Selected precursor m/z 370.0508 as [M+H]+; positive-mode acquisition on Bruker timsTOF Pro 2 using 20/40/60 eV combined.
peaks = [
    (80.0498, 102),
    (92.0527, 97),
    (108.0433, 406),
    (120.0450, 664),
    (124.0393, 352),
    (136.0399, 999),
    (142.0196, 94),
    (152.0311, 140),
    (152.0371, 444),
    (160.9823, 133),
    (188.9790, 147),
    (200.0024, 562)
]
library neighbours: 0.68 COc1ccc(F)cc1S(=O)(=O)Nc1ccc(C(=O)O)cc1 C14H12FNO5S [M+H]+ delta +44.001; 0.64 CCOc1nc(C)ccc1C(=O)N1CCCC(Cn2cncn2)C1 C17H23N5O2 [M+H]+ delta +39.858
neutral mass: 369.0438
formula: C16H16ClNO5S
precursor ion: C16H17ClNO5S+
groups: carboxylic acid; aniline nitrogen; sulfonamide; benzene ring; aryl chloride
smiles: CCOc1cc(C)c(Cl)cc1S(=O)(=O)Nc1cccc(C(=O)O)c1
